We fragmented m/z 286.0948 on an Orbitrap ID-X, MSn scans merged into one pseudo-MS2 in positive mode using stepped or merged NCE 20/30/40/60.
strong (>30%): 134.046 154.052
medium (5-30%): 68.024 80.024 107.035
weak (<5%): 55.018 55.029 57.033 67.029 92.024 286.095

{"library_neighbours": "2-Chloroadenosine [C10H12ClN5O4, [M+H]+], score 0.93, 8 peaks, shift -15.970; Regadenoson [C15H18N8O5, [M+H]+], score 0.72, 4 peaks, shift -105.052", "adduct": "[M+H]+", "neutral_mass": "285.0873", "formula": "C10H12FN5O4", "precursor_ion": "C10H13FN5O4+", "fragments": "154.052 C5H5FN5+, 134.046 C5H4N5+", "class": "Purine nucleosides", "groups": "alcohol; imidazole; pyrimidine; aryl fluoride", "smiles": "OCC1OC(n2cnc3c(N)nc(F)nc32)C(O)C1O", "name": "Fludarabine"}
